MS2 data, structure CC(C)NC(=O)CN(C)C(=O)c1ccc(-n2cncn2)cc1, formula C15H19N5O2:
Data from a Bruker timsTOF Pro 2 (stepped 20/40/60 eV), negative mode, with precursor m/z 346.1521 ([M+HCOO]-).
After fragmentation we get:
140.059/19; 143.048/3; 144.057/41 "C8H6N3-"; 145.040/2; 146.049/5
155.082/26 "C7H11N2O2-"; 172.052/21 "C9H6N3O-"; 186.066/2 "C10H8N3O-"; 199.062/3 "C10H7N4O-"; 200.070/26 "C12H10NO2-"
213.079/3 "C11H9N4O-"; 215.094/55 "C11H11N4O-"; 229.106/2; 241.073/4 "C12H9N4O2-"; 300.147/100 "C15H18N5O2-"
